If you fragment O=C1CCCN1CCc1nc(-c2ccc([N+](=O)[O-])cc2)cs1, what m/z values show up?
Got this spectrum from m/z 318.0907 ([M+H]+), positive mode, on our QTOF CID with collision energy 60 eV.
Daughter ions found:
mz[134.0188] = 1000
mz[187.0454] = 480 (C11H9NS+)
mz[186.0377] = 85 (C11H8NS+)
mz[90.0465] = 54
mz[175.0456] = 46 (C10H9NS+)
mz[108.0030] = 30
mz[122.0185] = 29
mz[86.0608] = 28 (C4H8NO+)
mz[121.0111] = 26
mz[89.0391] = 22
